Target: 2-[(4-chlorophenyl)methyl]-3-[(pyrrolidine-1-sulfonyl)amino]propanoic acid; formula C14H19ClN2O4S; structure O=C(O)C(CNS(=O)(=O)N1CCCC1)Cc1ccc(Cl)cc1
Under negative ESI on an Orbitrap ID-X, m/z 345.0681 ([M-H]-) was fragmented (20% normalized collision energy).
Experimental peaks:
strong (>30%): 273.994 [C10H9ClNO4S-]
medium (5-30%): 345.068 [C14H18ClN2O4S-] 149.038 [C4H9N2O2S-] 107.976
